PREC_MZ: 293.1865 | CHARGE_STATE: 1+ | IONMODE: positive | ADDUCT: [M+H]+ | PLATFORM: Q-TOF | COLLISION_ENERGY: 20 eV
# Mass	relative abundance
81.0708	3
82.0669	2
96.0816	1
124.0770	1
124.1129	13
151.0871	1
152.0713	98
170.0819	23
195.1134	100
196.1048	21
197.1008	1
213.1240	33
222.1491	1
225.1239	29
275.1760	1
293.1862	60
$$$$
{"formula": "C16H24N2O3", "groups": "amide; morpholine", "smiles": "Cc1oc(C(C)C)nc1C(=O)N1CCOC(C2CCC2)C1"}
